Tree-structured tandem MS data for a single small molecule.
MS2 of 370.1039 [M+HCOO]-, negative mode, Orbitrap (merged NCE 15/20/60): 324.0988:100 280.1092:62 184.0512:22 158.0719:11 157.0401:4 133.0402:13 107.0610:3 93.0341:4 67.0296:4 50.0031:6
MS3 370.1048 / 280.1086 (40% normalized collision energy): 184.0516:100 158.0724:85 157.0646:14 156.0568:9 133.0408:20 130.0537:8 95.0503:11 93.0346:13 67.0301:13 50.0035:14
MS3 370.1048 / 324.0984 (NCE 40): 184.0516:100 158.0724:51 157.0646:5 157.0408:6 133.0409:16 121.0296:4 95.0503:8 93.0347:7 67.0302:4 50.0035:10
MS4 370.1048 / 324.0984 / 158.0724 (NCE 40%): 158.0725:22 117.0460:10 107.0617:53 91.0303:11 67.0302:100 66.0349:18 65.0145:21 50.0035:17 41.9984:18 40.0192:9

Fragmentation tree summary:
C18H16N3O6-, minus C2H2O4 gives C16H14N3O2-
C18H16N3O6-, minus CH2O2 gives C17H14N3O4-, minus C8H6O4 gives C9H8N3-
1. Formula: C17H15N3O4
2. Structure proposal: Cc1ccc(CC(=O)Nc2cccc(-n3ccc(C(=O)O)n3)c2)o1
